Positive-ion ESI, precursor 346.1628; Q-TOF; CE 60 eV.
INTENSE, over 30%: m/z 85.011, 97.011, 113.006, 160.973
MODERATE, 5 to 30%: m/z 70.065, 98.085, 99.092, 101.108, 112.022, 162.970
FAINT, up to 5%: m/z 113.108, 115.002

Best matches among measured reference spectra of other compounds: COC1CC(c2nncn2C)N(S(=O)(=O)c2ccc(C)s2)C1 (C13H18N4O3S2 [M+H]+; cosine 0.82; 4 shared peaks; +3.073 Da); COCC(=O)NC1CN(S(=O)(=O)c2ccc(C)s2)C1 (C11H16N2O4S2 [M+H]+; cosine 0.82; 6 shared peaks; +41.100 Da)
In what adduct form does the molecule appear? [M+H]+
Monoisotopic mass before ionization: 345.1545
Formula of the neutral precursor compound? C15H27N3O2S2
Compound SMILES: Cc1ccc(S(=O)(=O)NCC(C(C)C)N2CCN(C)CC2)s1
